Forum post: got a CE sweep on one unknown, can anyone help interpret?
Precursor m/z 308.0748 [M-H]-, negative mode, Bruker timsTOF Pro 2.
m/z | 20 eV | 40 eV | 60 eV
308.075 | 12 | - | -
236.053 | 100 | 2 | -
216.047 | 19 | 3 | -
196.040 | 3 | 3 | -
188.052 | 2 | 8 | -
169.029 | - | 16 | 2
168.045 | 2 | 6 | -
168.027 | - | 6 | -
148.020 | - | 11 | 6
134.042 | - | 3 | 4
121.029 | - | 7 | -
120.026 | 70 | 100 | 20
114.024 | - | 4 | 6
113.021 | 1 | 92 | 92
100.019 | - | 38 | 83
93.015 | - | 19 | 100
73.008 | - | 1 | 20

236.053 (C12H8F2NO2-) is most intense at low collision energy but is overtaken by 93.015 (C6H2F-) at high collision energy.
For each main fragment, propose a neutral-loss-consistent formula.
236.053 C12H8F2NO2-, 216.047 C12H7FNO2-, 148.020 C8H3FNO-, 120.026 C7H3FN-, 113.021 C6H3F2-, 100.019 C7H2N-, 93.015 C6H2F-, 73.008 C6H-
What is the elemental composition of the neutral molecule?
C15H13F2NO4
Predicted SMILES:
O=C(O)CCN(Cc1cccc(F)c1F)C(=O)c1ccoc1
